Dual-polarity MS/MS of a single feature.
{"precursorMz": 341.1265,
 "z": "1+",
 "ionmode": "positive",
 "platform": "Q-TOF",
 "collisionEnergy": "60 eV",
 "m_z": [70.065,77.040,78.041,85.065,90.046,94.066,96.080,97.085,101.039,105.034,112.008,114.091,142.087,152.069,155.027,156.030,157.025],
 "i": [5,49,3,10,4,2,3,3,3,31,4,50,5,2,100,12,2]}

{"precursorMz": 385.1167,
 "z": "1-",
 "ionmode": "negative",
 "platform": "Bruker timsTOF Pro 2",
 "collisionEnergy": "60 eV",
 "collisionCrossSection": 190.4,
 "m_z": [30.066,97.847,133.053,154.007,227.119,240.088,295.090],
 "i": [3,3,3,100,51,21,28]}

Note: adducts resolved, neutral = 340.1192 from 341.1265 as [M+H]+, 340.1185 from 385.1167 as [M+HCOO]-.
FORMULA	C16H21ClN2O4
FRAGMENTS	from the [M+HCOO]- precursor, 227.119 C14H15N2O-; 154.007 C7H5ClNO-
SMILES	COc1ccc(CNC(=O)CN2CCCCC(O)C2=O)cc1Cl
